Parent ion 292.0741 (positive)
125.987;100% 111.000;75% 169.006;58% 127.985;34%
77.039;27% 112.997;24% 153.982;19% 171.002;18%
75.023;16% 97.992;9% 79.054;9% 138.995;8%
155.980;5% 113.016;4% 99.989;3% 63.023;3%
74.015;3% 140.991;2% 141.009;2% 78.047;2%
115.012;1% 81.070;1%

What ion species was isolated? [M+H-NH3]+
Elemental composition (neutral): C15H17ClN2O3
Annotated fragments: 169.006 C8H6ClO2+, 153.982 C7H3ClO2+, 125.987 C6H3ClO+, 111.000 C6H4Cl+, 77.039 C6H5+
Which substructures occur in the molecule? amide, methoxy, benzene ring, pyrrolidine, aryl chloride
Which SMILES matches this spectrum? COc1cc(Cl)ccc1C(=O)N1C2CCC1(C(N)=O)CC2
Which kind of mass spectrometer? Bruker timsTOF Pro 2
Which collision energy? 60 eV
CCS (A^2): 162.2
